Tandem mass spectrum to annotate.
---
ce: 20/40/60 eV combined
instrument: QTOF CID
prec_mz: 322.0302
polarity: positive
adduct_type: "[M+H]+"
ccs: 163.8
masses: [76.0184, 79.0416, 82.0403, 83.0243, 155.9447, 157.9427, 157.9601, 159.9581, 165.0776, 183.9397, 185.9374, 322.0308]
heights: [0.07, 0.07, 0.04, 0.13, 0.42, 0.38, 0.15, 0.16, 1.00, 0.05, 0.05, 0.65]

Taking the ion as [M+H]+, the neutral mass is 322.0302 - 1.0073 = 321.0229 Da.
Allowing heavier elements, C12H12BrN5O fits at +1.3 ppm (RDBE 9).
Annotated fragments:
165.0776 C7H9N4O+, loss of C5H4BrN
157.9601 C5H5BrN+, loss of C7H8N4O
155.9447 C5H3BrN+, loss of C7H10N4O
79.0416 C5H5N+, loss of C7H8BrN4O
76.0184 C5H2N+, loss of C7H11BrN4O
Likely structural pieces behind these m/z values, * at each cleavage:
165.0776 *C(=O)Nc1nnc(C2CC2)n1C
157.9601 *c1ccc(Br)cn1
155.9447 *c1ccc(Br)cn1
79.0416 *c1ccc(*)nc1
Confirmed: Cn1c(NC(=O)c2ccc(Br)cn2)nnc1C1CC1 (C12H12BrN5O).
